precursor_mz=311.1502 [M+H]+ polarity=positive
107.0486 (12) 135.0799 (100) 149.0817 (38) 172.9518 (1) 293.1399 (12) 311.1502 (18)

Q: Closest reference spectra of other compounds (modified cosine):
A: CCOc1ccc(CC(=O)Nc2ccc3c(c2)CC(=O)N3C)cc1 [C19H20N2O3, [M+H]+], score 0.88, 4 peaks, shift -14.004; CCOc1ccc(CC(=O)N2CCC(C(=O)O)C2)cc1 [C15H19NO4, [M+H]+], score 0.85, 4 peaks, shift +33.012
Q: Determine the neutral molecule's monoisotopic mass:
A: 310.1430
Q: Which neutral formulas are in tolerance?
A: C17H18N4O2 (-0.2 ppm), C14H22ClF3N2 (+1.8 ppm), C12H21F3N4S (-3.2 ppm), C16H22O6 (+4.1 ppm); 18 CHNOPSFCl formulas within 5 ppm
Q: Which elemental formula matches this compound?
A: C17H18N4O2
Q: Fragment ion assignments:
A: 293.1399 C17H17N4O+; 149.0817 C7H9N4+; 135.0799 C9H11O+
Q: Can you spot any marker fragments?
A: 107.0486 = hydroxybenzyl
Q: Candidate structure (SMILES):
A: n12cccc(NC(=O)Cc3ccc(OCC)cc3)c1nc(C)n2
Q: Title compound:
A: 2-(4-ETHOXYPHENYL)-N-{2-METHYL-[1,2,4]TRIAZOLO[1,5-A]PYRIDIN-8-YL}ACETAMIDE
Q: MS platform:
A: Orbitrap ID-X
Q: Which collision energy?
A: NCE 30
